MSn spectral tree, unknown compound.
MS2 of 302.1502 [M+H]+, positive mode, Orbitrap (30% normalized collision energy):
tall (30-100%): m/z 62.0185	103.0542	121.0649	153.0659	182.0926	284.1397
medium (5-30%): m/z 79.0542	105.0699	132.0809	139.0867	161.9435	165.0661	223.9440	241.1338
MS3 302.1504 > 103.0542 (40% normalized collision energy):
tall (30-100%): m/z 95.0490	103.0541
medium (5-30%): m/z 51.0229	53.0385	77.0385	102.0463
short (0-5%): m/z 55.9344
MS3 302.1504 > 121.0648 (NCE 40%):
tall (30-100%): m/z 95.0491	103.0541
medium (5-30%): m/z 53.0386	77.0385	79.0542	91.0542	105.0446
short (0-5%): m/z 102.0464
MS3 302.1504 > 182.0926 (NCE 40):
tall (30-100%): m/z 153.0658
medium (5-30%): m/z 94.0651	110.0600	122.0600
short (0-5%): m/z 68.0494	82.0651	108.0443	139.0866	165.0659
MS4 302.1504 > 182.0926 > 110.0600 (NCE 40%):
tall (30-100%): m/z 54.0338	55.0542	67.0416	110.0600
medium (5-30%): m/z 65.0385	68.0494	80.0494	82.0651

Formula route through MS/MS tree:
C16H20N3O3+ -(C8H13N3O3)-> C8H7+
C16H20N3O3+ -(C8H11N3O2)-> C8H9O+
C16H20N3O3+ -(C8H8O)-> C8H12N3O2+ -(C2H4N2O)-> C6H8NO+
formula: C16H19N3O3
smiles: O=c1cc(C2CCN(CC(O)c3ccccc3)C2)[nH]c(=O)[nH]1
